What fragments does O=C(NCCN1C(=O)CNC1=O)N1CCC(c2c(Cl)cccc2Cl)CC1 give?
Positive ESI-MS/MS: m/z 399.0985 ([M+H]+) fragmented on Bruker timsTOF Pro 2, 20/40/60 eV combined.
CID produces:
peak_mz:127.051; rel_int:11.5; id:C5H7N2O2+
peak_mz:141.070; rel_int:10.9; id:C11H9+
peak_mz:142.078; rel_int:17.4; id:C11H10+
peak_mz:143.086; rel_int:34.5; id:C11H11+
peak_mz:149.015; rel_int:6.2; id:C9H6Cl+
peak_mz:150.024; rel_int:9.3; id:C9H7Cl+
peak_mz:158.976; rel_int:50.7; id:C7H5Cl2+
peak_mz:163.032; rel_int:12.8; id:C10H8Cl+
peak_mz:170.058; rel_int:14.2
peak_mz:177.047; rel_int:28.8; id:C11H10Cl+
peak_mz:178.055; rel_int:55.5; id:C11H11Cl+
peak_mz:184.992; rel_int:22.9; id:C9H7Cl2+
peak_mz:213.024; rel_int:48.7; id:C11H11Cl2+
peak_mz:230.050; rel_int:100.0; id:C11H14Cl2N+
peak_mz:256.030; rel_int:75.9; id:C12H12Cl2NO+
peak_mz:399.099; rel_int:39.2; id:C17H21Cl2N4O3+
Collision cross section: 195.5
